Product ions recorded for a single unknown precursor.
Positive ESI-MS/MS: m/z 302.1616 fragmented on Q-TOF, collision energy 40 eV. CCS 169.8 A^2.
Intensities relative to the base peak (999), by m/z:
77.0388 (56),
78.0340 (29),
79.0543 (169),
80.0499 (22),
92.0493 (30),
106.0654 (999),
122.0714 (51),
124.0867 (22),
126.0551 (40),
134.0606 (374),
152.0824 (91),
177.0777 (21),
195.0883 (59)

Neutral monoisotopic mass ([M+H]+): 302.1616 - 1.0073 = 301.1543 Da
Candidate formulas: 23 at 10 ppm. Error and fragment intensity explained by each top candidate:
C15H19N5O2 +1.5 ppm, 100%
C12H20FN5O3 -2.3 ppm, 100%
C13H24N3O3P -4.0 ppm, 100%
C10H20ClN9 +4.3 ppm, 100%
Peak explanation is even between C15H19N5O2 and C10H20ClN9. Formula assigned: C15H19N5O2 (+1.5 ppm, RDBE 9).
Identify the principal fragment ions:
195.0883 C8H11N4O2+, loss of C7H9N
152.0824 C7H10N3O+, loss of C8H10N2O
134.0606 C8H8NO+, loss of C7H12N4O
106.0654 C7H8N+, loss of C8H12N4O2
77.0388 C6H5+, loss of C9H15N5O2
Match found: C15H19N5O2 / O=C(NCC1CCOC1c1ncn[nH]1)c1cccn1C1CC1
Record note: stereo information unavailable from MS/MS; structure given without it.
